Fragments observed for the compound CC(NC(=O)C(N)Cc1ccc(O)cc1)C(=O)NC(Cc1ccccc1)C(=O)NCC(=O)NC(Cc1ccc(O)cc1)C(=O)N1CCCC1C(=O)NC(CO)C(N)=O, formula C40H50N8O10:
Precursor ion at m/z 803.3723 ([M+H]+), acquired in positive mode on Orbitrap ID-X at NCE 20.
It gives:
m/z 136.0754/13 202.1187/100 365.1841/6 439.1991/6 455.1913/5 602.2604/5.
